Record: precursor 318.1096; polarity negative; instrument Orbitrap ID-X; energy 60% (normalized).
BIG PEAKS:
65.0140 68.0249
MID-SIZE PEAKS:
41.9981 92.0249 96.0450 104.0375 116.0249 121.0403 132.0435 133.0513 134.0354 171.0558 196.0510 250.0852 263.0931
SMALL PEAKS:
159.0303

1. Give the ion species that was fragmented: [M-H]-
2. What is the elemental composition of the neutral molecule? C16H13N7O
3. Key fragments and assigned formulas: 171.0558 C10H7N2O-, 133.0513 C6H5N4-, 132.0435 C6H4N4-, 68.0249 C2H2N3-, 65.0140 C3HN2-
4. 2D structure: n1ccc(NC(=O)c2ccc(Cn3cncn3)cc2)n2nccc12
